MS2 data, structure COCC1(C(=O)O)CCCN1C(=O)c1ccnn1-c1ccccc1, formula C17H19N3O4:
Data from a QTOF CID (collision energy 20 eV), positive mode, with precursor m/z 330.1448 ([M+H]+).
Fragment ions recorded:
strong (>30%): 171.056 [C10H7N2O+] 298.119 [C16H16N3O3+] 330.145 [C17H20N3O4+]
medium (5-30%): 114.092 [C6H12NO+] 226.135 [C14H16N3+] 284.140 [C16H18N3O2+]
weak (<5%): 145.077 [C9H9N2+] 252.114 [C15H14N3O+] 254.129 [C15H16N3O+]
Collision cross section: 170.9
